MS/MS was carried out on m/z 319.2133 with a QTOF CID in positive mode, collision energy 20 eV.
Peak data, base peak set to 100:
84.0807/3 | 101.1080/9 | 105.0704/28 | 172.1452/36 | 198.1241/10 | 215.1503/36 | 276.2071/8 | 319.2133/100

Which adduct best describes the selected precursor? [M+H]+. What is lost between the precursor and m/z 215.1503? C8H8. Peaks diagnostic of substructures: 84.0807 = tetrahydropyridinium (piperidine type). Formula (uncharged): C17H26N4O2. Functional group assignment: amide, tertiary amine, urea, benzene ring, piperidine. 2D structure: CC(NC(N)=O)C(=O)NC1CCN(C(C)c2ccccc2)CC1. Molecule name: 2-(carbamoylamino)-N-[1-(1-phenylethyl)piperidin-4-yl]propanamide.
